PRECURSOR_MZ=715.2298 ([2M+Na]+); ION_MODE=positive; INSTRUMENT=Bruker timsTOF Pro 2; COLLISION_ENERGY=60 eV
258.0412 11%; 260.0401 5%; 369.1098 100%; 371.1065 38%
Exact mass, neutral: 346.1197. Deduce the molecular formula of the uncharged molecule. C17H19ClN4O2.
